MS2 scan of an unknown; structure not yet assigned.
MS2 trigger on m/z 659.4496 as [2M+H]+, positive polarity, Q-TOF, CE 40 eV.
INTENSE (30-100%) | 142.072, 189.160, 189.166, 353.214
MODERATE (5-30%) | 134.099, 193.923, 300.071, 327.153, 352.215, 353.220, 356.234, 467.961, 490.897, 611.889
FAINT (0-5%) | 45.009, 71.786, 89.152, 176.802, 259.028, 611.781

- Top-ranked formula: C18H27N5O
- Output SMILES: CC(C)Cc1ccc(C(NC(=O)Nc2ncn(C)n2)C(C)C)cc1
- Structure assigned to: 1-{2-methyl-1-[4-(2-methylpropyl)phenyl]propyl}-3-(1-methyl-1H-1,2,4-triazol-3-yl)urea
